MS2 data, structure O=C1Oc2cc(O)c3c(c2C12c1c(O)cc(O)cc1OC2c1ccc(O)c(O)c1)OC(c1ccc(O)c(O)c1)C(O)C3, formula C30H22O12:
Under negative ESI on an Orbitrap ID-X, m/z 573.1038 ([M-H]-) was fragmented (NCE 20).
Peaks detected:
large | 283.023, 285.039, 447.070, 573.101
medium | 245.044, 284.031, 325.034, 327.049, 448.078, 529.112
small | 125.024, 243.029, 289.070, 323.054, 409.091
